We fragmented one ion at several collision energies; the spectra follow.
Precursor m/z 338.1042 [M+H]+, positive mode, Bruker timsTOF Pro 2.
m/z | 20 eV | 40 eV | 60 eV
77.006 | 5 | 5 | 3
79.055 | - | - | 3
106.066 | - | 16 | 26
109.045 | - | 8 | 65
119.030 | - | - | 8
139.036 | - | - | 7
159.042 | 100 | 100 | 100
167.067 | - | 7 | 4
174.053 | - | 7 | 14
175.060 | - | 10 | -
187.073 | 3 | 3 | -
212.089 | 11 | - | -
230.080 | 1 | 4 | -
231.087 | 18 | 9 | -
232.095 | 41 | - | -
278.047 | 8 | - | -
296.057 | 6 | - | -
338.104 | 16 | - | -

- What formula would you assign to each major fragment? 232.095 C11H13F3NO+; 212.089 C11H12F2NO+; 174.053 C8H7F3N+; 159.042 C8H6F3+; 109.045 C7H6F+
- What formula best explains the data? C14H18F3NO3S
- Please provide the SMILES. CC(C)S(=O)(=O)C(C)C(=O)NCc1ccc(C(F)(F)F)cc1
